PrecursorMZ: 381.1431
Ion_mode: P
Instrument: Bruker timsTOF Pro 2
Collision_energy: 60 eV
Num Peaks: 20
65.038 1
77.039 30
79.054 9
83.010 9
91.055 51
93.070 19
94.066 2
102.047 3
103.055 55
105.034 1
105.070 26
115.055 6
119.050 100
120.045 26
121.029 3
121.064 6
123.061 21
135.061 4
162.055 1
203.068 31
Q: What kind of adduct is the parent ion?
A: [M+H]+
Q: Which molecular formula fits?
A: C19H19F3N2O3
Q: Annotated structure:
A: CC(=O)Nc1ccc(C(=O)NCc2ccc(COCC(F)(F)F)cc2)cc1
